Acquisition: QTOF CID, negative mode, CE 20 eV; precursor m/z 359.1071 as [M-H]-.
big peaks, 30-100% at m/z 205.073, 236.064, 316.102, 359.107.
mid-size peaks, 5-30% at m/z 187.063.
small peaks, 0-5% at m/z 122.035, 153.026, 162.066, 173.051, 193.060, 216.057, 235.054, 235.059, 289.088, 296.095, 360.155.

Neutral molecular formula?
C16H14F2N6O2
Annotate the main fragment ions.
316.102 C15H12F2N5O-, 296.095 C15H11FN5O-, 236.064 C11H8F2N3O-, 216.057 C11H7FN3O-
What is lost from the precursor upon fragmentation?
CHNO (isocyanic acid) to 316.102
Give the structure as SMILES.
Cn1cc(N2CC(c3nc(-c4ccc(C(F)F)nc4)no3)CC2=O)cn1
